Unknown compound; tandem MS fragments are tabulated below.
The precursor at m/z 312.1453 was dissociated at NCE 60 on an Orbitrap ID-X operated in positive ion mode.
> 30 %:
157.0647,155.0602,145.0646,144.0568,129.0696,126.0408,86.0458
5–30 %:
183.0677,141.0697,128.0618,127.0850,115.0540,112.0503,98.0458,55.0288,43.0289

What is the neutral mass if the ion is [M+H]+? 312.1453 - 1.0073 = 311.1380 Da.
Exam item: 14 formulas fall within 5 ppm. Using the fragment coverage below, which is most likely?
C16H17N5O2 -0.6 ppm, 100%
C8H19ClFN9O -1.6 ppm, 76%
C11H18ClN9 +2.1 ppm, 68%
C13H18FN5O3 -4.3 ppm, 91%
Assigned: C16H17N5O2; ppm error -0.6; rings + double bonds 11.
Diagnostic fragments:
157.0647 C11H9O+, loss of C5H9N5O
145.0646 C10H9O+, loss of C6H9N5O
144.0568 C10H8O+, loss of C6H10N5O
129.0696 C10H9+, loss of C6H9N5O2
128.0618 C10H8+, loss of C6H10N5O2
126.0408 C3H4N5O+, loss of C13H14O
86.0458 CH4N5+, loss of C15H14O2
The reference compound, CCCn1nnc(NC(=O)COc2ccc3ccccc3c2)n1, has the formula C16H17N5O2.
